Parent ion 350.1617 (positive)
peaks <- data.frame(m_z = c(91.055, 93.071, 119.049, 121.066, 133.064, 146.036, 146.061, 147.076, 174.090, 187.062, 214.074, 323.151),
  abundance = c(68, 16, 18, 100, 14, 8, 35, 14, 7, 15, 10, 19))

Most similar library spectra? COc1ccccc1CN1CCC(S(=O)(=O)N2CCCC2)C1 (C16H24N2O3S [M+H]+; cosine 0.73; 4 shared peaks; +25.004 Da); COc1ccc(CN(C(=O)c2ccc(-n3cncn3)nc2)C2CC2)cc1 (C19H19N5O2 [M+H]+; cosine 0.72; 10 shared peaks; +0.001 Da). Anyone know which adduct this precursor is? [M+H]+. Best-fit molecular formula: C19H19N5O2. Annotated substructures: amide; methoxy; benzene ring; pyridine. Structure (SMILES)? COc1ccccc1CN(C(=O)c1ccnc(-n2cncn2)c1)C1CC1. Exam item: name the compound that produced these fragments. N-cyclopropyl-N-[(2-methoxyphenyl)methyl]-2-(1H-1,2,4-triazol-1-yl)pyridine-4-carboxamide. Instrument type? Bruker timsTOF Pro 2. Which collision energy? 40 eV. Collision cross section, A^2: 192.1.
